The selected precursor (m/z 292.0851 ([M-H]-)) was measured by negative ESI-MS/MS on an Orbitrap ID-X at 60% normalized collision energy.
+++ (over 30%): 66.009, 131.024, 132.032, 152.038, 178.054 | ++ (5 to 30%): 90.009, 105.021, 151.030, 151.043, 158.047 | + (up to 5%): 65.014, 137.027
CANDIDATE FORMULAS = C12H12FN5O3 (-0.1 ppm), C7H12F5N5O2 (+4.3 ppm), C11H16FNO7 (+4.4 ppm); 19 CHNOPSFCl formulas within 5 ppm
FORMULA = C12H12FN5O3
PRECURSOR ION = C12H11FN5O3-
GROUPS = alcohol, imidazole, pyrimidine, aryl fluoride, alkyne
SMILES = C1C(n2cnc3c(N)nc(F)nc32)OC(C#C)(CO)C1O
NAME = Islatravir
